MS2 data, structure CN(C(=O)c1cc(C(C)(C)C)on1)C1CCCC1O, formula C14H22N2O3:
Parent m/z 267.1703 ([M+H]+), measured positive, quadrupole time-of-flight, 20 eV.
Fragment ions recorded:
152.071(98)|165.103(118)|183.113(335)|192.090(57)|193.098(122)|221.165(266)|249.161(1000)|267.171(272)
CCS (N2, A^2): 166.7
